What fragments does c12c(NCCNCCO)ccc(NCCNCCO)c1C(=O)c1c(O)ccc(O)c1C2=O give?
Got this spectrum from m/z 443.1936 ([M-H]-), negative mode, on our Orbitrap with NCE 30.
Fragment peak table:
	342.1224|14 = C18H18N2O5-
	352.1297|16 = C19H18N3O4-
	370.1395|67 = C19H20N3O5-
	383.1478|100
